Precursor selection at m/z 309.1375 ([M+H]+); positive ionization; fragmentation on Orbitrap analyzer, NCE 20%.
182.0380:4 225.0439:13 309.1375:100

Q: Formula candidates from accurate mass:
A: C14H20N4O2S (-1.5 ppm), C9H20F4N4OS (+2.7 ppm), C14H17F5N2 (-3.1 ppm); 15 CHNOPSFCl formulas within 5 ppm
Q: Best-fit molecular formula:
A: C14H20N4O2S
Q: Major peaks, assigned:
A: 225.0439 C8H9N4O2S+
Q: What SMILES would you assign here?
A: CCCCCCn1c(=O)c2c(nc3n2CCS3)n(C)c1=O
Q: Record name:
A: 3-hexyl-1-methyl-6,7-dihydro[1,3]thiazolo[2,3-f]purine-2,4(1H,3H)-dione
